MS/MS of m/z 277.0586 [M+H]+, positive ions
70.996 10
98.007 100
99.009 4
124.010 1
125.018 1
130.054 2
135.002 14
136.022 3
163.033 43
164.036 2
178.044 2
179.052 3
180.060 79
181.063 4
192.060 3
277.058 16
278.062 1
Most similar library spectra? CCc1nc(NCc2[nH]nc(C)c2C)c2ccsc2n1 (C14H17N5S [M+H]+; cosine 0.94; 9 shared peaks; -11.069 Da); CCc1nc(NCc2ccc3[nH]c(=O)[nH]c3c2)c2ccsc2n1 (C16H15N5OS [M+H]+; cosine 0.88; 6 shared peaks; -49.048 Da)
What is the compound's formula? C12H12N4S2
SMILES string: CCc1nc(NCc2cscn2)c2ccsc2n1
Instrument: Bruker timsTOF Pro 2
CE: 40 eV
